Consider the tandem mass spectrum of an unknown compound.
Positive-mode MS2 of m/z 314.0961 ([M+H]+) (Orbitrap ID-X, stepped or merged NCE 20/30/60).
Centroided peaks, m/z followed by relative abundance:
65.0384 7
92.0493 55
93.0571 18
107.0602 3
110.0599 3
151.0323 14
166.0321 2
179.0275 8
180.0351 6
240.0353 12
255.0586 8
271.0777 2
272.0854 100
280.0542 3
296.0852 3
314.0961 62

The [M+H]+ assignment implies a neutral mass of 314.0961 - 1.0073 = 313.0888 Da.
A 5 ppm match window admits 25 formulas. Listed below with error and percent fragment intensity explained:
C8H17ClFN7OS +0.1 ppm, 85%
C10H14F3N3O5 +0.9 ppm, 90%
C16H15N3O2S +1.0 ppm, 100%
C15H17ClFNO3 +2.3 ppm, 94%
C11H16ClN7S +3.8 ppm, 93%
The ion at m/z 107.0602 discriminates the candidates: C16H15N3O2S gives C6H7N2+, while C15H17ClFNO3 offers no subformula.
Looks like C16H15N3O2S is the answer: fragments fit, +1.0 ppm, RDBE 11.
Interpretation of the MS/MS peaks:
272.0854 C14H14N3OS+, loss of ketene (C2H2O)
255.0586 C14H11N2OS+, loss of C2H5NO
240.0353 C13H8N2OS+, loss of C3H8NO
179.0275 C8H7N2OS+, loss of C8H9NO
151.0323 C7H7N2S+, loss of C9H9NO2
93.0571 C6H7N+, loss of C10H9N2O2S
92.0493 C6H6N+, loss of C10H10N2O2S
Cleavage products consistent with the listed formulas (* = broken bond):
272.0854 *N(Cc1cccnc1)c1nc2c(OC)cccc2s1
179.0275 *N(*)c1nc2c(OC)cccc2s1
93.0571 *Cc1cccnc1
92.0493 *Cc1cccnc1
Note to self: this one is c1ccc(OC)c2nc(N(Cc3cccnc3)C(C)=O)sc12, C16H15N3O2S.
